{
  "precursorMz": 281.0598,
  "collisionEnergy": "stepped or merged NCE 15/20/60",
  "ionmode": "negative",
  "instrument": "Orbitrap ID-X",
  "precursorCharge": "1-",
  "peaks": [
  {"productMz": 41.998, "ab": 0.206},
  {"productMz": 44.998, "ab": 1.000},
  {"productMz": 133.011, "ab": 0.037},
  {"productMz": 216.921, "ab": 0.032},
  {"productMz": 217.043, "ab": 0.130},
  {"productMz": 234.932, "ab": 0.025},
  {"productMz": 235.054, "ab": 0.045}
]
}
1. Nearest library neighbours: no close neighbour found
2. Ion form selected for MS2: [M+HCOO]-
3. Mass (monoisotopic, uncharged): 236.0619
4. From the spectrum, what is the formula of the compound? C11H12N2O2S
5. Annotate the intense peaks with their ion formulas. 235.054 C11H11N2O2S-; 217.043 C11H9N2OS-; 133.011 C8H5S-; 44.998 CHO2-; 41.998 CNO-
6. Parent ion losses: CH2O2 (formic acid from the adduct) to 235.054
7. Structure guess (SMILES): CC(c1cc2ccccc2s1)N(O)C(N)=O
8. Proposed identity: Zileuton
